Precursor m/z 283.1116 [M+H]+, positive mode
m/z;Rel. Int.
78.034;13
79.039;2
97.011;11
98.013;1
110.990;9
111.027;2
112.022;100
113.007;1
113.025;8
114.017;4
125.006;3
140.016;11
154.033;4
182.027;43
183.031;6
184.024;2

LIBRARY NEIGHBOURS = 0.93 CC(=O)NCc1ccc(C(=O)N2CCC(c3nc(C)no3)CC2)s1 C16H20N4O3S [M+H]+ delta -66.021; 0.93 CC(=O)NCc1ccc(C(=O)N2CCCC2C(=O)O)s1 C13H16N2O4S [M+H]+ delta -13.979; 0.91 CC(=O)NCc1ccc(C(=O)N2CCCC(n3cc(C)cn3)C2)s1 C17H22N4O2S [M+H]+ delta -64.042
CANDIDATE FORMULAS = C13H16ClFN4 (-1.5 ppm), C13H18N2O3S (+1.8 ppm), C11H20F2N2S2 (+2.6 ppm); 30 CHNOPSFCl formulas within 10 ppm
FORMULA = C13H18N2O3S
RDBE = 6
GROUPS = amide, thiophene
SMILES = CC(=O)NCc1ccc(C(=O)NC2CCCOC2)s1
INSTRUMENT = Bruker timsTOF Pro 2
COLLISION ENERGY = 40 eV
CCS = 167.1
